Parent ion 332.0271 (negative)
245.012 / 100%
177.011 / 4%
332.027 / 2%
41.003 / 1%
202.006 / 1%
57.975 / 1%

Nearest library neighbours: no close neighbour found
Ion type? [M-H]-
Formulas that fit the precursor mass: C15H12ClN3O2S (+1.5 ppm), C8H11F3N3O6P (+1.9 ppm), C13H8F5N3S (-4.6 ppm), C12H11Cl2F2N5 (-4.7 ppm); 45 CHNOPSFCl formulas within 5 ppm
Which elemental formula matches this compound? C15H12ClN3O2S
Which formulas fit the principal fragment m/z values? 177.011 C10H6ClO-
What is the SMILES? CCc1nnc(NC(=O)c2ccc(-c3ccccc3Cl)o2)s1
Assigned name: 5-(2-chlorophenyl)-N-(5-ethyl-1,3,4-thiadiazol-2-yl)furan-2-carboxamide
Instrument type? Orbitrap ID-X
Collision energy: NCE 45%
